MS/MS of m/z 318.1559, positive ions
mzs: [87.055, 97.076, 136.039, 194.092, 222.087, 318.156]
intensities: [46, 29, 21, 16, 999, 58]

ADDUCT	[M+H]+
NEUTRAL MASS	317.1488
FORMULA	C15H19N5O3
FRAGMENTS	222.087 C10H12N3O3+, 87.055 C3H7N2O+
SMILES	Cc1cc(C)n(C(CNC(=O)N2CCNC2=O)c2ccco2)n1
INSTRUMENT	Orbitrap ID-X
COLLISION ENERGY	NCE 15%
